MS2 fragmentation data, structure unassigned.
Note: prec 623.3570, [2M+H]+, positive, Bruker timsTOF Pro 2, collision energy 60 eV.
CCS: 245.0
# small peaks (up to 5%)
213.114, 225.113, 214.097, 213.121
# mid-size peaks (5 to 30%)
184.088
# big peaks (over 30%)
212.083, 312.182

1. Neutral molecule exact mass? 311.1746
2. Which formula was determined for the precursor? C34H43N10O2+
3. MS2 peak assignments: 312.182 C17H22N5O+; 212.083 C12H10N3O+; 184.088 C11H10N3+
4. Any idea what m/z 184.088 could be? C11H10N3+
5. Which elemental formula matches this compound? C17H21N5O
6. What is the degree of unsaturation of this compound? 10
7. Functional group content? amide, primary amine, aniline nitrogen, benzene ring, pyrrolidine
8. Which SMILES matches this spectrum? c1(C)ccc(Nc2cccc(C(=O)N3CCC(CN)C3)c2)nn1
9. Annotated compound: N-{3-[3-(aminomethyl)pyrrolidine-1-carbonyl]phenyl}-6-methylpyridazin-3-amine
